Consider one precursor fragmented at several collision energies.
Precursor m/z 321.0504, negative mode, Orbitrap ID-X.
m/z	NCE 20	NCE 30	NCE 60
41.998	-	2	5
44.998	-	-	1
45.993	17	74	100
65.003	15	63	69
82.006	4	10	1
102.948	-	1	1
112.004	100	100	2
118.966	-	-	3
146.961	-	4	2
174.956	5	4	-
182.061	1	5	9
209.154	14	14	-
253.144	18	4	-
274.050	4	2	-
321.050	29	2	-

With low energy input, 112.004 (C4H2NO3-) is the prominent product ion; with high energy input, 45.993 (NO2-) is.
Adduct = [M-H]-
Fragments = 112.004 C4H2NO3-, 65.003 C4HO-, 45.993 NO2-
Formula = C17H10N2O5
Smiles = O=C(Nc1ccc2c(c1)oc1ccccc12)c1ccc([N+](=O)[O-])o1
